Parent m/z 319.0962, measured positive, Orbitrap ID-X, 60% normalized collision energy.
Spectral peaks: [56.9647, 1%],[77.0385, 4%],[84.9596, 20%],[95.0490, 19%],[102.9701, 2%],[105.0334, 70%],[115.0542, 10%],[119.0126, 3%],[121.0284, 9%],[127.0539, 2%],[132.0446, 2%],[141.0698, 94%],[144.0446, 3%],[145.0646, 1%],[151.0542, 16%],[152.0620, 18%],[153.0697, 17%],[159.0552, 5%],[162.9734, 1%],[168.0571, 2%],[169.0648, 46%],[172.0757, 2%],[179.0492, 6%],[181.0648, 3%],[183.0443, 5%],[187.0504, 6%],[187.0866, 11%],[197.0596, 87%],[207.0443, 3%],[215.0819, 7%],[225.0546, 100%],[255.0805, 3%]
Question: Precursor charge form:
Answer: [M+H]+
Question: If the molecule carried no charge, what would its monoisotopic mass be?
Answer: 318.0892
Question: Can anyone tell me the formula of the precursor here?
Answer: C20H15O4+
Question: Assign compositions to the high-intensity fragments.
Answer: 225.0546 C14H9O3+; 197.0596 C13H9O2+; 169.0648 C12H9O+; 105.0334 C7H5O+; 95.0490 C6H7O+
Question: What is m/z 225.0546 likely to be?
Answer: C14H9O3+
Question: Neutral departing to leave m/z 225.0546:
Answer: C6H6O
Question: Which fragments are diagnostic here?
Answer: 105.0334 = benzoyl, 77.0385 = phenyl
Question: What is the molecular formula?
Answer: C20H14O4
Question: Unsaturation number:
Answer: 14
Question: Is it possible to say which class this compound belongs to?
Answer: Benzofuranones
Question: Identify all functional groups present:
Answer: lactone, phenol, benzene ring
Question: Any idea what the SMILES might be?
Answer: O=C1OC(c2ccc(O)cc2)(c2ccc(O)cc2)c2ccccc21
Question: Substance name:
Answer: phenolphthalein
